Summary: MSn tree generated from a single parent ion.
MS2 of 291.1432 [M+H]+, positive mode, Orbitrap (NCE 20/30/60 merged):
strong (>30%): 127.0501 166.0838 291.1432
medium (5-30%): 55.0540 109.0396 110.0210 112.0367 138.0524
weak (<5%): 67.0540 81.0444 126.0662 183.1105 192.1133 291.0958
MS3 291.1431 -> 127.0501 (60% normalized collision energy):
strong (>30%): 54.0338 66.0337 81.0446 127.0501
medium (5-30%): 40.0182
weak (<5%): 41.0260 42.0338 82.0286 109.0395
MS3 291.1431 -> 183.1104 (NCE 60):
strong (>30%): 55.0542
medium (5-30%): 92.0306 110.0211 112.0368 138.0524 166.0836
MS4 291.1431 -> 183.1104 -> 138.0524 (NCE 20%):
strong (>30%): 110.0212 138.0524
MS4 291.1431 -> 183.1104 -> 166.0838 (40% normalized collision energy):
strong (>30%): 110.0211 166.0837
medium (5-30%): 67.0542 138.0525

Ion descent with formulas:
C12H18F3N4O+ -(C5H4N2O)-> C7H14F3N2+ -(C2H7N)-> C5H7F3N+
C12H18F3N4O+ -(C5H4N2O)-> C7H14F3N2+ -(H3N)-> C7H11F3N+
Question: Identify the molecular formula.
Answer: C12H17F3N4O
Question: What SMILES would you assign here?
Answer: Cc1ncc(C(=O)NC2CCN(CC(F)(F)F)CC2)[nH]1
Question: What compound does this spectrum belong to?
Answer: 2-methyl-N-[1-(2,2,2-trifluoroethyl)piperidin-4-yl]-1H-imidazole-4-carboxamide
